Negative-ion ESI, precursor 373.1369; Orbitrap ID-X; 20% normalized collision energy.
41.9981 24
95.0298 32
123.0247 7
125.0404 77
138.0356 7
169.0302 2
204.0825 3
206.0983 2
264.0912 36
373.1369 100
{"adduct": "[M-H]-", "neutral_mass": "374.1442", "candidate_formulas": "C20H20F2N2O3 (-0.1 ppm), C14H21F2N6O2P (+2.7 ppm), C12H27N2O9P (-3.3 ppm); 51 CHNOPSFCl formulas within 5 ppm", "formula": "C20H20F2N2O3", "diagnostic_ions": "41.9981 = cyanate", "smiles": "c1cc(F)ccc1CONC(=O)C1CCCN(C(=O)c2ccc(F)cc2)C1"}
